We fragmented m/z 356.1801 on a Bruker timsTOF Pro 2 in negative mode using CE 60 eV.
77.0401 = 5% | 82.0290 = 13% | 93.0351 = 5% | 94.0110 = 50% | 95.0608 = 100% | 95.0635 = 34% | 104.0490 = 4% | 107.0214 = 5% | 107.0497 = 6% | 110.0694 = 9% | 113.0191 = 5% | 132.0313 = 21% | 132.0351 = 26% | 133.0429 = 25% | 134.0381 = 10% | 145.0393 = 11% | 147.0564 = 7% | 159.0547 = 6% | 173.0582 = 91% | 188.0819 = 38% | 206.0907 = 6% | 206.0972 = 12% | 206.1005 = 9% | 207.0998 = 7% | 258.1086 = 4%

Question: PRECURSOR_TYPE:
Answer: [M-H]-
Question: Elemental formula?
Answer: C17H25F2N3O3
Question: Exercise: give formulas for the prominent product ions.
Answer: 206.1005 C9H14F2NO2-, 188.0819 C10H10N3O-, 147.0564 C8H7N2O-, 145.0393 C8H5N2O-, 132.0313 C7H4N2O-, 95.0608 C5H7N2-, 94.0110 C2H2F2NO-, 82.0290 C4H4NO-
Question: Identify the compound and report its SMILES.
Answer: Cc1nn(C)cc1C1OCCC1NC(=O)C(F)(F)C1(O)CCCCC1
